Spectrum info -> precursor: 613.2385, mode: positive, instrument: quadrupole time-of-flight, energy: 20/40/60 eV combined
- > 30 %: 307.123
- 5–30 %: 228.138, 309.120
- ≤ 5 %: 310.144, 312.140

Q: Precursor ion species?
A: [2M+H]+
Q: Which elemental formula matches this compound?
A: C14H18N4O2S
